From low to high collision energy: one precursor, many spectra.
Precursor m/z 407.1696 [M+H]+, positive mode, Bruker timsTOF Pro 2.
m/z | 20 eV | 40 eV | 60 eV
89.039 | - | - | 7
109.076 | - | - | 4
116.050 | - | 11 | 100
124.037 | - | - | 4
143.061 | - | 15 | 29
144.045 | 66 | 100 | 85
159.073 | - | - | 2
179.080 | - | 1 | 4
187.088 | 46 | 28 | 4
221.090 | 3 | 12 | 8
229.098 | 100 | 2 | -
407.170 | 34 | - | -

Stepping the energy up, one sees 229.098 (C13H13N2O2+) lose its lead to 116.050 (C8H6N+).
- Predicted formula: C20H21F3N4O2
- SMILES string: c1(C)nn(CC(F)(F)F)c(C)c1C1COCCN1C(=O)c1cccc2cc[nH]c12
- Which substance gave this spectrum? 7-{3-[3,5-dimethyl-1-(2,2,2-trifluoroethyl)-1H-pyrazol-4-yl]morpholine-4-carbonyl}-1H-indole
